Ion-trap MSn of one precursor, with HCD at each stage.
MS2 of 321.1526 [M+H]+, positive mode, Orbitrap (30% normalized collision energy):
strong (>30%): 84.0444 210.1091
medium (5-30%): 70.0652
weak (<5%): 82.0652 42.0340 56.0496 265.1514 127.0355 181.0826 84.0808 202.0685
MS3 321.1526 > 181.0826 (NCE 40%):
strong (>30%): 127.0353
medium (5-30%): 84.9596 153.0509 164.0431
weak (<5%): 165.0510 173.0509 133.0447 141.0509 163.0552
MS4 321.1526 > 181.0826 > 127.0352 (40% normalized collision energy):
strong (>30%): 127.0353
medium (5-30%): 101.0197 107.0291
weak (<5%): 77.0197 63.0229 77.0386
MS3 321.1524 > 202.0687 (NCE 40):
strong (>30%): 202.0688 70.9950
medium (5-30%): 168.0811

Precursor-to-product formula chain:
C16H19F2N4O+ -(C5H8N4O)-> C11H11F2+ -(C4H6)-> C7H5F2+
{"formula": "C16H18F2N4O", "smiles": "Cn1cc(C(=O)N2CCC(Cc3ccc(F)c(F)c3)CC2)nn1", "name": "4-[(3,4-difluorophenyl)methyl]-1-(1-methyl-1H-1,2,3-triazole-4-carbonyl)piperidine"}
